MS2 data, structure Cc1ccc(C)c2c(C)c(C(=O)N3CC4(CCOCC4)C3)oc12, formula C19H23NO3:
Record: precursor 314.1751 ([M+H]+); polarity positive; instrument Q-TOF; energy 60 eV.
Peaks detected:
high, over 30%: 91.055; 115.055; 116.062; 131.086; 187.076. mid, 5 to 30%: 128.062; 129.070; 159.081. low, up to 5%: 77.039; 79.055; 103.055; 105.071; 127.055; 144.057.
Collision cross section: 179.0
